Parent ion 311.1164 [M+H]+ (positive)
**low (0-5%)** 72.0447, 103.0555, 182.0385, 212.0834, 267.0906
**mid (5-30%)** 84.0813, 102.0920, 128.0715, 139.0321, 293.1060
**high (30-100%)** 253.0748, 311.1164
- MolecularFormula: C15H19ClN2O3
- Double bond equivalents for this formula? 7
- Library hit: N-[2-(2-chlorophenyl)ethyl]-2-(2-methylmorpholin-4-yl)-2-oxoacetamide
- Proposed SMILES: CC1CN(C(=O)C(=O)NCCc2ccccc2Cl)CCO1
- Which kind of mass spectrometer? Bruker timsTOF Pro 2
- CE: 20 eV
- Collision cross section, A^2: 167.4
